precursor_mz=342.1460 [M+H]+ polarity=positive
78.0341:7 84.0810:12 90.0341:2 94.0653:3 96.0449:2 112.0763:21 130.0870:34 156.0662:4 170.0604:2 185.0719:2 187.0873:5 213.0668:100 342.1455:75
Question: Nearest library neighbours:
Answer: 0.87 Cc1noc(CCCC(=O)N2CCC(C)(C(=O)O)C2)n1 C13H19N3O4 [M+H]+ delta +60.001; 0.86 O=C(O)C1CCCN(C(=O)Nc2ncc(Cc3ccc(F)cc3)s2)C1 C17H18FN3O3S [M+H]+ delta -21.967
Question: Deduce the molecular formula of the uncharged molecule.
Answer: C18H19N3O4
Question: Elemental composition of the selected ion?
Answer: C18H20N3O4+
Question: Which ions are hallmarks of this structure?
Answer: 84.0810 = tetrahydropyridinium (piperidine type)
Question: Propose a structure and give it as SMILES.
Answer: O=C(O)C1CCN(C(=O)Nc2cccc(Oc3ccccn3)c2)CC1
Question: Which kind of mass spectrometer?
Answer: Bruker timsTOF Pro 2
Question: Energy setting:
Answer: 20/40/60 eV combined
Question: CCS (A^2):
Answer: 182.1
